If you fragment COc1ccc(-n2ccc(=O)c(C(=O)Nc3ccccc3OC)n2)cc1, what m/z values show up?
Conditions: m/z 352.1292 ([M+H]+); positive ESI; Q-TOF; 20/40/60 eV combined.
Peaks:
5-30%	132.0452 [C8H6NO+] 146.0609 147.0686 158.0482 [C9H6N2O+] 201.0668 [C11H9N2O2+] 229.0619 [C12H9N2O3+]
30-100%	334.1199 [C19H16N3O3+] 352.1301 [C19H18N3O4+]
CCS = 182.5
